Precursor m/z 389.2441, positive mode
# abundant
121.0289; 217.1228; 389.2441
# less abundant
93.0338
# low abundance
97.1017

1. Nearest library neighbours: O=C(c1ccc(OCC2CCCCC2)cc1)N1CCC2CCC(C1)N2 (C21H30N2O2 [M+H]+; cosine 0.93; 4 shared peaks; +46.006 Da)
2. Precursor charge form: [M+H]+
3. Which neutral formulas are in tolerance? C22H32N2O4 (+1.6 ppm), C27H32O2 (-8.8 ppm), C14H33FN4O7 (+9.0 ppm); 44 CHNOPSFCl formulas within 10 ppm
4. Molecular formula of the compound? C22H32N2O4
5. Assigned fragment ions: 217.1228 C14H17O2+, 121.0289 C7H5O2+, 93.0338 C6H5O+
6. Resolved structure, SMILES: CN(CC(=O)O)C1CCN(C(=O)c2ccc(OCC3CCCCC3)cc2)CC1
7. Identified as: 2-({1-[4-(cyclohexylmethoxy)benzoyl]piperidin-4-yl}(methyl)amino)acetic acid
8. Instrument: Bruker timsTOF Pro 2
9. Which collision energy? 20/40/60 eV combined
10. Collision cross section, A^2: 208.2
